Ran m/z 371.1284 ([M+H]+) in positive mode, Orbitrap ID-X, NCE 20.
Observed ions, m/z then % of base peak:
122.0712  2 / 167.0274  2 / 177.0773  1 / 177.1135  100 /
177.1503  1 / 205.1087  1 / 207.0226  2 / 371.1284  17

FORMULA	C17H18N6O2S
GROUPS	amide; tertiary amine; piperazine; furan; thiazole
SMILES	O=C(CN1CCN(c2cnccn2)CC1)Nc1nc(-c2ccco2)cs1
